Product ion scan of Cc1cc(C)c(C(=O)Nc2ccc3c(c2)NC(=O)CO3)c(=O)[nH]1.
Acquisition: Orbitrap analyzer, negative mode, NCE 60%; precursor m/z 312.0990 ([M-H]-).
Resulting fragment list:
121.0400 100 [C6H5N2O-] | 122.0604 23 [C7H8NO-] |
148.0397 12 [C8H6NO2-] | 163.0504 10 [C8H7N2O2-] |
161.0347 7 [C8H5N2O2-] | 189.0296 5 [C9H5N2O3-] |
120.0448 3 [C7H6NO-] | 104.0499 2 [C7H6N-] |
148.0275 2 [C7H4N2O2-] | 80.0499 2 [C5H6N-] |
135.0557 2 [C7H7N2O-]
